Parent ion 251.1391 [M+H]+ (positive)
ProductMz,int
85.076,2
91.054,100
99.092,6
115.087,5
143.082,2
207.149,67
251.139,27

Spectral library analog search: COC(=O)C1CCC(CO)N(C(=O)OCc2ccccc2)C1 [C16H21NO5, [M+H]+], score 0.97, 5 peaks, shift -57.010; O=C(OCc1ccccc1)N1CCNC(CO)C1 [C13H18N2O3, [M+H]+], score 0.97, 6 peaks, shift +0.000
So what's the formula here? C13H18N2O3
Are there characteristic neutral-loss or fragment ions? 91.054 = benzyl/tropylium
Substructures: alcohol, secondary amine, carbamate, benzene ring, piperazine
Structure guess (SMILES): O=C(OCc1ccccc1)N1CCNCC1CO
Which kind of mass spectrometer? Orbitrap ID-X
CE: NCE 15%
